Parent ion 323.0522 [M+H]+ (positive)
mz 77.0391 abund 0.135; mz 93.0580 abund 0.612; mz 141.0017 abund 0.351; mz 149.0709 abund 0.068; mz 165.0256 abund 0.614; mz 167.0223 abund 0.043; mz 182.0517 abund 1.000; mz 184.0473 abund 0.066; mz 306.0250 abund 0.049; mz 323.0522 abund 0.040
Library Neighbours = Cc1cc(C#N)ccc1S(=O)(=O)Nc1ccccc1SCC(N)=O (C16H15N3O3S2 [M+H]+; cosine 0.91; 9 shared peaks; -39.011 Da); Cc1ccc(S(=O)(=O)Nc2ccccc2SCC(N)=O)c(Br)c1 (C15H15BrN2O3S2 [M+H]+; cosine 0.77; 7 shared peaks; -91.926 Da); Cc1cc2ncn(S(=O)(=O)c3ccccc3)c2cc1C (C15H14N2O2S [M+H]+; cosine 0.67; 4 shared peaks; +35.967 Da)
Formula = C14H14N2O3S2
Fragments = 306.0250 C14H12NO3S2+; 182.0517 C8H10N2OS+; 165.0256 C8H7NOS+; 141.0017 C6H5O2S+; 93.0580 C6H7N+; 77.0391 C6H5+
Neutral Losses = H3N (ammonia) to 306.0250
Diagnostic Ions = 77.0391 = phenyl
Smiles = NC(=O)CSc1ccccc1NS(=O)(=O)c1ccccc1
Name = 2-[(2-benzenesulfonamidophenyl)sulfanyl]acetamide
Instrument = Bruker timsTOF Pro 2
Collision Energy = 20 eV
Ccs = 166.6
